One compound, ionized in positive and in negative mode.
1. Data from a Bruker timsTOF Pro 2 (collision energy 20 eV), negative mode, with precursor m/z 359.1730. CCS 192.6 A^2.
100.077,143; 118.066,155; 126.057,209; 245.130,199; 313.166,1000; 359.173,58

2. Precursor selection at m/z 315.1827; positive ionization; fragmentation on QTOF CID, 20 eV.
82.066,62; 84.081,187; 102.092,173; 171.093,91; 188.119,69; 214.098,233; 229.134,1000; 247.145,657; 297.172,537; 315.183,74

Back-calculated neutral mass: 314.1748 from 359.1730 as [M+HCOO]-; 314.1754 from 315.1827 as [M+H]+.
Q: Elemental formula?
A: C17H22N4O2
Q: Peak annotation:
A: from the [M+HCOO]- precursor, 313.166 C17H21N4O2-; 245.130 C14H17N2O2-; 126.057 C6H8NO2-; 118.066 C8H8N-; 100.077 C5H10NO-
Q: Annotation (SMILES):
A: O=C(NCc1ccc(Cn2cccn2)cc1)NCC1(O)CCC1
